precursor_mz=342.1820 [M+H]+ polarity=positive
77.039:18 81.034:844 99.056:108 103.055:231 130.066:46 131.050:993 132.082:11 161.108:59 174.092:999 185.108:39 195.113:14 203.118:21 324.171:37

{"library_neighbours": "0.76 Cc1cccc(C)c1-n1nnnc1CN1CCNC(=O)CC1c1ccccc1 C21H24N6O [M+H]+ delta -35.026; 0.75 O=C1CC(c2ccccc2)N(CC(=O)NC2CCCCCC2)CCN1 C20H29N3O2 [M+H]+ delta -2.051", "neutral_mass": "341.1739", "formula": "C19H23N3O3", "fragments": "174.092 C11H12NO+, 131.050 C9H7O+, 81.034 C5H5O+", "smiles": "CN(Cc1ccco1)C(=O)CN1CCNC(=O)CC1c1ccccc1", "name": "N-[(furan-2-yl)methyl]-N-methyl-2-(5-oxo-7-phenyl-1,4-diazepan-1-yl)acetamide", "instrument": "Bruker timsTOF Pro 2", "collision_energy": "40 eV", "ccs": "180.7"}
